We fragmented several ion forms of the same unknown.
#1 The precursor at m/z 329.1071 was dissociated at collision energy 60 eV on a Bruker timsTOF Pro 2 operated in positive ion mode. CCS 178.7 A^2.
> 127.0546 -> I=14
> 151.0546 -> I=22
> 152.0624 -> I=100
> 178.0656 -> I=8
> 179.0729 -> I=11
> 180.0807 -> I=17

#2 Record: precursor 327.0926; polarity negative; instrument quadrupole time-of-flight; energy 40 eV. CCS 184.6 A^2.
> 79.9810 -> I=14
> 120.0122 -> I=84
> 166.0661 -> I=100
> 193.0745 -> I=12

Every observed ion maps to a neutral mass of 328.0998 from 329.1071 as [M+H]+, 328.0999 from 327.0926 as [M-H]-.
Q: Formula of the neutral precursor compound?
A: C16H16N4O2S
Q: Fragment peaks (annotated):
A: from the [M-H]- precursor, 120.0122 C3H6NO2S-; 79.9810 H2NO2S-
Q: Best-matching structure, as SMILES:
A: O=S(=O)(NCc1cn(-c2cccc3ccccc23)nn1)C1CC1
